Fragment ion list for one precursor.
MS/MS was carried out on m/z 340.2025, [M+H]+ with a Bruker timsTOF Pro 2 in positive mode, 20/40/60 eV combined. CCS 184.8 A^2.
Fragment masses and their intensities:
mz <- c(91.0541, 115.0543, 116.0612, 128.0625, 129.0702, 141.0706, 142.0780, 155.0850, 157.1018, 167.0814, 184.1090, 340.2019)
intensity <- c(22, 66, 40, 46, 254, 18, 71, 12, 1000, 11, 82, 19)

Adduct [M+H]+ -> M = 340.2025 - 1.0073 = 339.1952 Da
Accurate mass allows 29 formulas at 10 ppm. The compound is C20H25N3O2 (+1.6 ppm, 10 rings plus double bonds).
My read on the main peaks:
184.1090 C8H14N3O2+, loss of C12H12
157.1018 C12H13+, loss of C8H13N3O2
142.0780 C11H10+, loss of C9H16N3O2
129.0702 C10H9+, loss of C10H17N3O2
128.0625 C10H8+, loss of C10H18N3O2
116.0612 C9H8+, loss of C11H18N3O2
115.0543 C9H7+, loss of C11H19N3O2
Assigned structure C1(=O)NC(=O)C2(CCC(NC3CC4CCCc5cccc3c54)CC2)N1; molecular formula C20H25N3O2.
